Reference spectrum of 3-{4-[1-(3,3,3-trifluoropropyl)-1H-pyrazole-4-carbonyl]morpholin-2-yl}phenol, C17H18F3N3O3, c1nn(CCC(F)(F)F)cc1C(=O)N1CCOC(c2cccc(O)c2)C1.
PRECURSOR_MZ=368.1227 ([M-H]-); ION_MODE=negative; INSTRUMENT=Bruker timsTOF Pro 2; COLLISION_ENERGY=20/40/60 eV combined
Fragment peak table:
m/z 106.042=3 | 111.020=4 | 121.027=4 | 135.045=4 (C8H7O2-) | 148.077=6 | 160.076=5 (C10H10NO-) | 178.087=13 (C10H12NO2-) | 254.095=3 | 272.104=96 (C14H14N3O3-) | 280.108=2 (C16H14N3O2-) | 308.104=6 (C17H14N3O3-) | 328.109=7 (C17H15FN3O3-) | 348.117=100 (C17H16F2N3O3-).
